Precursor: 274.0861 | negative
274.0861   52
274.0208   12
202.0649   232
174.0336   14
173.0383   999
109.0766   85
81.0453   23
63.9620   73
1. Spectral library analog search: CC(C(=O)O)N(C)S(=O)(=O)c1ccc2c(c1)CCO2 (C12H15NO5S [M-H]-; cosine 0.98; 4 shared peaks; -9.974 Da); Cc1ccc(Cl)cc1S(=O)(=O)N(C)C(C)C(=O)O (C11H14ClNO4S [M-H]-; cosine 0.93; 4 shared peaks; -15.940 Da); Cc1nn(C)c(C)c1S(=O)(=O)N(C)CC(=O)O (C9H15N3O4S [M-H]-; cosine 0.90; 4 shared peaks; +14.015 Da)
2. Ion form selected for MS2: [M-H]-
3. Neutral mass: 275.0940
4. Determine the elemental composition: C10H17N3O4S
5. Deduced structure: CCn1cc(S(=O)(=O)N(C)C(C)C(=O)O)nc1C
6. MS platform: Orbitrap ID-X
7. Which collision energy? NCE 30
